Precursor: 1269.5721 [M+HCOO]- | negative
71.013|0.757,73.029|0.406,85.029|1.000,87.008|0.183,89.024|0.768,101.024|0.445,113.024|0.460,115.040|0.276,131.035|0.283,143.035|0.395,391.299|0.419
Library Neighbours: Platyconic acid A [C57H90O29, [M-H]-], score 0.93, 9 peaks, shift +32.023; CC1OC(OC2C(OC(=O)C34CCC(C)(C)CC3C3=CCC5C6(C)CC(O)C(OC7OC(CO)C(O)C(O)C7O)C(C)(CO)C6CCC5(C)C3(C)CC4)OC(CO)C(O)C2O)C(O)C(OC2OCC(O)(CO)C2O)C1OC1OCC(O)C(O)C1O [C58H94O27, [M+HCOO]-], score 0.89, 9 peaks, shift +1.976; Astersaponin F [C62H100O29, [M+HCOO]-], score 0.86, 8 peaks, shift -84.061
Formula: C57H92O28
Fragments: 143.035 C6H7O4-, 131.035 C5H7O4-, 113.024 C5H5O3-, 101.024 C4H5O3-, 89.024 C3H5O3-, 85.029 C4H5O2-, 73.029 C3H5O2-, 71.013 C3H3O2-
Class: Prenol lipids / Terpene glycosides
Np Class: Terpenoids / Triterpenoids
Smiles: CC1OC(OC2C(OC(=O)C34CCC(C)(C)CC3C3=CCC5C6(C)CC(O)C(OC7OC(CO)C(O)C(O)C7O)C(CO)(CO)C6CCC5(C)C3(C)CC4O)OCC(O)C2O)C(O)C(O)C1OC1OCC(O)C(OC2OCC(O)(CO)C2O)C1O
Name: Platycodin D
Main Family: Campanulaceae
Instrument: Orbitrap ID-X
Collision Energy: NCE 60
